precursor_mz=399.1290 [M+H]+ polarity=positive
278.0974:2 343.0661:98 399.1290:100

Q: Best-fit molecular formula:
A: C20H19FN4O2S
Q: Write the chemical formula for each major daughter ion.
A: 343.0661 C16H12FN4O2S+
Q: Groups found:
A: sulfone, benzene ring, pyridine, pyrazole, aryl fluoride
Q: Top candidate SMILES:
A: N(c1ccnc2ccc(S(=O)(=O)C(C)(C)C)cc12)c1n[nH]c2ccc(F)cc12
Q: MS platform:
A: Orbitrap ID-X
Q: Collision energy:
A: 20% (normalized)
